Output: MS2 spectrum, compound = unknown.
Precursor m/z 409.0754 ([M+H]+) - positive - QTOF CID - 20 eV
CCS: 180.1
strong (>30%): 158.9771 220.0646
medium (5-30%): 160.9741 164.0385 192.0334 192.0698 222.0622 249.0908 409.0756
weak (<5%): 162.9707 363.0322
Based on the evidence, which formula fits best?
C16H22Cl2N2O4S
What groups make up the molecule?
ester, sulfonamide, benzene ring, piperidine, aryl chloride
Structure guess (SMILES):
CCOC(=O)C1CCCN(S(=O)(=O)N(C)Cc2cccc(Cl)c2Cl)C1
